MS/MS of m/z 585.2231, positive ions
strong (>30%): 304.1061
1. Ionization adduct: [2M+Na]+
2. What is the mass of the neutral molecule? 281.1164
3. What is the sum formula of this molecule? C16H15N3O2
4. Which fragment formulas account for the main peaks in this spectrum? 304.1061 C16H15N3NaO2+
5. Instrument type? Bruker timsTOF Pro 2
6. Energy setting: stepped 20/40/60 eV
7. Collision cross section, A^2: 222.7
